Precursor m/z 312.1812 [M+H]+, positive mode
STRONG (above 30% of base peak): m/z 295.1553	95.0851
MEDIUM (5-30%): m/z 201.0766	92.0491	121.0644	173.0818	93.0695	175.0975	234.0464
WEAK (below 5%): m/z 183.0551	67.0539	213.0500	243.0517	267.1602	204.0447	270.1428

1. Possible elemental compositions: C12H21F4N5 (+2.0 ppm), C17H21N5O (-2.2 ppm), C9H23ClFN9 (-3.1 ppm); 10 CHNOPSFCl formulas within 5 ppm
2. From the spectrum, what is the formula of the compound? C17H21N5O
3. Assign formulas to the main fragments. 295.1553 C17H19N4O+; 201.0766 C10H9N4O+; 121.0644 C8H9O+; 95.0851 C7H11+; 92.0491 C6H6N+
4. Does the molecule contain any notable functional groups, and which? amide; primary amine; pyridine; pyrazole
5. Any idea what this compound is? rac-(1R,5R,6S)-6-amino-N-{1-[(pyridin-3-yl)methyl]-1H-pyrazol-4-yl}bicyclo[3.2.0]heptane-3-carboxamide
6. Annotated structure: NC1CC2CC(C(=O)Nc3cnn(Cc4cccnc4)c3)CC12
7. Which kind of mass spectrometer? Orbitrap ID-X
8. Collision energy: 30% (normalized)
